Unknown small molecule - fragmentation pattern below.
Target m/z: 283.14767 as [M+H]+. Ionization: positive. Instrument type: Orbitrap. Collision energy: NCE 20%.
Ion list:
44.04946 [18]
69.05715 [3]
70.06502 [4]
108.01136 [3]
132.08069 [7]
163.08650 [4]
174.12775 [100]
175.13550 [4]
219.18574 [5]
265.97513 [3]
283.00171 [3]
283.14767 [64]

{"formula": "C14H22N2O2S", "smiles": "CN(C)S(=O)(=O)N1CCC(Cc2ccccc2)CC1"}
